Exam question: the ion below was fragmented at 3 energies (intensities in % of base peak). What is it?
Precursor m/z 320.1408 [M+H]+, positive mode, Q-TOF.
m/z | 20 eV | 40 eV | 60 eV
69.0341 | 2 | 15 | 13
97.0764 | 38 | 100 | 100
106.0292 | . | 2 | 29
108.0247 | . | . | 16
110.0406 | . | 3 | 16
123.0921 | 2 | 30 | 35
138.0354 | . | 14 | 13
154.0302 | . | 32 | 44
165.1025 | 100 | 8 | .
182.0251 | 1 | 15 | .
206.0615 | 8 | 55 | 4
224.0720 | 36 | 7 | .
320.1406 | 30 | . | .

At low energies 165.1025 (C9H13N2O+) dominates the spectrum; 97.0764 (C5H9N2+) does so at high energies.
Q: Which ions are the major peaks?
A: 224.0720 C11H11FNO3+; 206.0615 C11H9FNO2+; 182.0251 C8H5FNO3+; 165.1025 C9H13N2O+; 154.0302 C7H5FNO2+; 138.0354 C7H5FNO+; 123.0921 C7H11N2+; 110.0406 C6H5FN+
Q: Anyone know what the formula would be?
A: C16H18FN3O3
Q: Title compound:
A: 3-[3-(3,5-dimethyl-1H-pyrazol-1-yl)butanamido]-4-fluorobenzoic acid
Q: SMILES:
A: n1(C(C)CC(=O)Nc2cc(C(=O)O)ccc2F)nc(C)cc1C
